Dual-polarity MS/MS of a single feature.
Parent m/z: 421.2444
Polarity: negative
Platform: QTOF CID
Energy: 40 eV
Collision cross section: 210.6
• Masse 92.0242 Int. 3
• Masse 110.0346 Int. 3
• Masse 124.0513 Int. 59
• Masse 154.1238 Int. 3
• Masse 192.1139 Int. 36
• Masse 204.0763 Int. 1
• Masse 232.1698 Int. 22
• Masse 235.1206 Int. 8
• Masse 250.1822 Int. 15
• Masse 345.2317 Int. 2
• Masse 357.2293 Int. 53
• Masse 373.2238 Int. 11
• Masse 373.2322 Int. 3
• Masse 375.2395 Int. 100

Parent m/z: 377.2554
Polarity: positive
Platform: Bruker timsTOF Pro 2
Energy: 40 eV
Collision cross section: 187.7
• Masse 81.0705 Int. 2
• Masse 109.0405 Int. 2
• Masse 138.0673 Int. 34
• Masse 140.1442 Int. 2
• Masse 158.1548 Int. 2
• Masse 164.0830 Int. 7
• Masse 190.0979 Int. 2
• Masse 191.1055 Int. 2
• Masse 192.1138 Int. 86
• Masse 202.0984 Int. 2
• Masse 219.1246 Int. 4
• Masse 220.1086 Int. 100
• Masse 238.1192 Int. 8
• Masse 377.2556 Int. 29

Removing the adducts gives 376.2462 from 421.2444 as [M+HCOO]-; 376.2481 from 377.2554 as [M+H]+.
1. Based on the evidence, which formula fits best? C20H32N4O3
2. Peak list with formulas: from the [M+HCOO]- precursor, 375.2395 C20H31N4O3-; 357.2293 C20H29N4O2-; 232.1698 C15H22NO-; 192.1139 C10H14N3O-; 124.0513 C5H6N3O-
3. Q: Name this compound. N-{[1-(2-hydroxyethyl)cyclohexyl]methyl}-1-(4-methoxypyrimidin-2-yl)piperidine-4-carboxamide
4. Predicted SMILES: C1CCCCC1(CCO)CNC(=O)C1CCN(c2nccc(OC)n2)CC1
